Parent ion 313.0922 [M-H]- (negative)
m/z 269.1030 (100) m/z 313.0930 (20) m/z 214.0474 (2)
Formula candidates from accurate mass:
C13H13F3N4O2 (+1.3 ppm), C11H24ClN2O2PS (+3.2 ppm), C14H22Cl2F2O (-6.7 ppm), C13H19ClN4OS (+8.5 ppm), C15H16F2O5 (+9.2 ppm); 55 CHNOPSFCl formulas within 10 ppm
Predicted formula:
C13H13F3N4O2
Fragment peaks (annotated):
269.1030 C12H12F3N4-
Best-matching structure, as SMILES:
c1(N2CCCC(C(=O)O)C2)nccn2nc(C(F)(F)F)cc12
Instrument:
Bruker timsTOF Pro 2
Which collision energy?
20 eV
Collision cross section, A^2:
168.2
